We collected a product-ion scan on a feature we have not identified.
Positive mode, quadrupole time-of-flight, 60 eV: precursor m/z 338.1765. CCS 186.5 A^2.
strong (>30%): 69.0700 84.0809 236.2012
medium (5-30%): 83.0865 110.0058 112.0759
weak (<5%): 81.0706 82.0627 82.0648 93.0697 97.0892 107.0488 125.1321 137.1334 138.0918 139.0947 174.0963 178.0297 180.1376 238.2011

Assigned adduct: [M+Na]+. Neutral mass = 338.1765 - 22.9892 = 315.1873 Da.
There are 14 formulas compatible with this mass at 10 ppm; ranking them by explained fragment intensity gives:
C16H29NO3S +1.5 ppm, 98%
C14H26FN5S -6.4 ppm, 98%
C16H26FNO4 +8.5 ppm, 91%
Candidates C16H29NO3S and C14H26FN5S share identical fragment coverage; final call C16H29NO3S (+1.5 ppm, RDBE 3).
Assigned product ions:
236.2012 C15H26NO+, loss of CH3NaO2S
178.0297 C7H9NNaOS+, loss of C9H20O2
137.1334 C10H17+, loss of C6H12NNaO3S
125.1321 C9H17+, loss of C7H12NNaO3S
112.0759 C6H10NO+, loss of C10H19NaO2S
110.0058 C5H4NS+, loss of C11H25NaO3
84.0809 C5H10N+, loss of C11H19NaO3S
83.0865 C6H11+, loss of C10H18NNaO3S
69.0700 C5H9+, loss of C11H20NNaO3S
Which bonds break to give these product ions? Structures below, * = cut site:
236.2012 *CC1CCCN1C(=O)C1CC(C)CC(C)(C)C1
125.1321 *C1CC(C)CC(C)(C)C1
112.0759 *CC1CCCN1C(*)=O
84.0809 *CC1CCCN1*
Correct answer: CC1CC(C(=O)N2CCCC2CS(C)(=O)=O)CC(C)(C)C1 with formula C16H29NO3S
